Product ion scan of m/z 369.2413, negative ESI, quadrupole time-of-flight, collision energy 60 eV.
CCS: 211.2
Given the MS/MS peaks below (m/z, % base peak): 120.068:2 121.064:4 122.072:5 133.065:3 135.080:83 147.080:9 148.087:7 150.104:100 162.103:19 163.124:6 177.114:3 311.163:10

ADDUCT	[M-H]-
PRECURSOR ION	C20H29N6O-
FORMULA	C20H30N6O
RDBE	9
GROUPS	amide; pyridine; piperidine
SMILES	CCCN(CC)c1ccc(C(=O)N2CCC(c3n[nH]c(CC)n3)CC2)cn1
NAME	N-ethyl-5-[4-(5-ethyl-1H-1,2,4-triazol-3-yl)piperidine-1-carbonyl]-N-propylpyridin-2-amine
